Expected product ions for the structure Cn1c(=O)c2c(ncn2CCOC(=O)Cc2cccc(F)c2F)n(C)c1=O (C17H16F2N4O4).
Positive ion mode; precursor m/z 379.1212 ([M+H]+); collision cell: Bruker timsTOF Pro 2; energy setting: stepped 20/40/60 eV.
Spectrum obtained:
<x>127.0357 199.0570 379.1221 181.0724 225.0984</x>
<rel>100 78 18 5 3</rel>
Collision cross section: 175.2
